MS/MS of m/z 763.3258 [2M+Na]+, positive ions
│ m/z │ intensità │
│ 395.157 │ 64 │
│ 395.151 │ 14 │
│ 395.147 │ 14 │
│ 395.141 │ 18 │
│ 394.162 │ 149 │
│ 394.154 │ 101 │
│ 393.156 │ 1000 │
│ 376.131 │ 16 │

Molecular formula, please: C16H26N4O4S
Main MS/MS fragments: 393.156 C16H26N4NaO4S+
Which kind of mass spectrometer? Bruker timsTOF Pro 2
Energy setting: 40 eV
Collision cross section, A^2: 261.8
